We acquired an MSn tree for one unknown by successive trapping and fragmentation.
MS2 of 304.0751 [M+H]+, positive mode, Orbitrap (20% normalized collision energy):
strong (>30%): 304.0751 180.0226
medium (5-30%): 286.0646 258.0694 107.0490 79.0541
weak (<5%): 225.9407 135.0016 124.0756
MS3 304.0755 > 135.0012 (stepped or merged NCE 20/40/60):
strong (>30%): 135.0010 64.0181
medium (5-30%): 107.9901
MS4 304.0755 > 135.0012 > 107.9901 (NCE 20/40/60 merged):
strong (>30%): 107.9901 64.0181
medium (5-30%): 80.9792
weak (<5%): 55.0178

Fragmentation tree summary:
C14H14N3O3S+ -(C8H11NO3)-> C6H3N2S+ -(CHN)-> C5H2NS+
Q: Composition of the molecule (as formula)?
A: C14H13N3O3S
Q: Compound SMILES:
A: O=C(O)C1CC2CCC1N2C(=O)c1ncnc2ccsc12
